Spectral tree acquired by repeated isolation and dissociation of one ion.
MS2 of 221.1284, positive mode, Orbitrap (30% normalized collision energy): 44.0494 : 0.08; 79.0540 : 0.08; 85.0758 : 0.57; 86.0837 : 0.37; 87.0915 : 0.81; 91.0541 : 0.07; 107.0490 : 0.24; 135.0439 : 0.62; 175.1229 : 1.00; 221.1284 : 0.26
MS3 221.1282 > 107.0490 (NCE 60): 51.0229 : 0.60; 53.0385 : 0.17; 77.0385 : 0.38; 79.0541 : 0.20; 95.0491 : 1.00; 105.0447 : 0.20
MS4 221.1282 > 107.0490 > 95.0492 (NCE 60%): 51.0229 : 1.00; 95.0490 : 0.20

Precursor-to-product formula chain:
C12H17N2O2+ -(C5H10N2O)-> C7H7O+ -(C)-> C6H7O+
The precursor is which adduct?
[M+H]+
MolecularFormula:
C12H16N2O2
Structure, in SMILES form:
c1ccc(C(C(=O)O)N2CCNCC2)cc1
Compound:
2-phenyl-2-(piperazin-1-yl)acetic acid
